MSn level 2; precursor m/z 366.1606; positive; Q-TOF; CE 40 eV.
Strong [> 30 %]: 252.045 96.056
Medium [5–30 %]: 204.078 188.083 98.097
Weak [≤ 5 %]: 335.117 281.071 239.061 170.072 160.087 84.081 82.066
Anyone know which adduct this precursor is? [M+H]+
If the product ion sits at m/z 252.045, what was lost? C6H14N2
Predicted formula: C16H23N5O3S
Rings/DBs: 8
Write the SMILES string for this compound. CNCC1CCCN1S(=O)(=O)c1ccc(OCc2ncnn2C)cc1
Putative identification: methyl[(1-{4-[(1-methyl-1H-1,2,4-triazol-5-yl)methoxy]benzenesulfonyl}pyrrolidin-2-yl)methyl]amine
